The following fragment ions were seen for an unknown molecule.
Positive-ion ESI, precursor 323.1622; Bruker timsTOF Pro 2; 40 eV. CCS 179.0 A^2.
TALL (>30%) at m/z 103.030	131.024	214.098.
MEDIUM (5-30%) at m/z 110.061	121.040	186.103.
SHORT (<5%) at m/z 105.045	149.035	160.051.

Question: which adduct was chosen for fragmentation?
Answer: [M+H]+
Question: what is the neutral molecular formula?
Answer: C17H18N6O
Question: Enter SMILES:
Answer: C1CC1c1cn(CC2CCCN2C(=O)c2ccc(C#N)cn2)nn1
